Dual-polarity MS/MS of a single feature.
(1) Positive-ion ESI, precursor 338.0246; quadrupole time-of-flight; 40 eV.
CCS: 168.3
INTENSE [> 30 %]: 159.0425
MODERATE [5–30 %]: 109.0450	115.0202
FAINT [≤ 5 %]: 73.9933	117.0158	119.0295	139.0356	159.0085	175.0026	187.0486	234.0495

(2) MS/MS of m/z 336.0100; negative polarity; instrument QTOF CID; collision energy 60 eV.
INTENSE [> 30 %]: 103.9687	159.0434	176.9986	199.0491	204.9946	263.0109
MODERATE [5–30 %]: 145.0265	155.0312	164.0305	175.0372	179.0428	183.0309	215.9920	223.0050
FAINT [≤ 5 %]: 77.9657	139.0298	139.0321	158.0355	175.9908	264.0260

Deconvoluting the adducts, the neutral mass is 337.0173 from 338.0246 as [M+H]+; 337.0173 from 336.0100 as [M-H]-.
formula	C11H10F3N3O2S2
fragments	from the [M+H]+ precursor, 159.0425 C8H6F3+; 139.0356 C8H5F2+
smiles	FC(F)(F)c1ccc(C)c(S(=O)(=O)Nc2nnc(C)s2)c1
